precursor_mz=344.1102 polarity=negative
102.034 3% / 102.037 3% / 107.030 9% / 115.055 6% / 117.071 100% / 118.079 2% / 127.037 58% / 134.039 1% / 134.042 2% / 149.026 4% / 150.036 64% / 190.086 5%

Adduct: [M-H]-
Neutral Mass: 345.1176
Formula: C19H17F2NO3
Precursor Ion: C19H16F2NO3-
Smiles: O=C(O)C1CN(C(=O)Cc2c(F)cccc2F)CC1c1ccccc1
Instrument: Bruker timsTOF Pro 2
Collision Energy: 60 eV
Ccs: 187.0
